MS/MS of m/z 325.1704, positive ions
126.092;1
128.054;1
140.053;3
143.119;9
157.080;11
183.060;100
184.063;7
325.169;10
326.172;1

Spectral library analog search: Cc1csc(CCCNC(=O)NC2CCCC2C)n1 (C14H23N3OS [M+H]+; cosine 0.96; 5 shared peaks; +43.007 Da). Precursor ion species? [M+H]+. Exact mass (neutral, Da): 324.1620. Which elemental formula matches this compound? C15H24N4O2S. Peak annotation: 183.060 C8H11N2OS+; 157.080 C7H13N2S+; 143.119 C7H15N2O+; 140.053 C7H10NS+. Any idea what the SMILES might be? C1(NC(=O)NCC(C)c2nc(C)cs2)CCN(C(C)=O)CC1. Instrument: Bruker timsTOF Pro 2. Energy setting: 20 eV. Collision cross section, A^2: 177.3.
